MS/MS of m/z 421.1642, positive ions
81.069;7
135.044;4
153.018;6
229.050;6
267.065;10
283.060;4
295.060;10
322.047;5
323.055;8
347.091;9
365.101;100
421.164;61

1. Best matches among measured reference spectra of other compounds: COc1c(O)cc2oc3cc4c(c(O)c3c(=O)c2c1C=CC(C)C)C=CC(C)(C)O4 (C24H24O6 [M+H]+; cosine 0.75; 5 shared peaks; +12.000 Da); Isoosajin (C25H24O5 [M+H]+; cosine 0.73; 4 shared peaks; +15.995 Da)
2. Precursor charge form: [M+H]+
3. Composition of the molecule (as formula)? C25H24O6
4. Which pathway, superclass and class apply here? Shikimates and Phenylpropanoids; Flavonoids; Flavones
5. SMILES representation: c1cc(O)c2c(c1-c1oc3cc(O)cc(O)c3c(=O)c1CC=C(C)C)OC(C)(C)C=C2
6. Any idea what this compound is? Kuwanon A
7. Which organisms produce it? Morus alba, Morus lhou
8. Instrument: Orbitrap ID-X
9. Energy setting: stepped or merged NCE 20/30/60
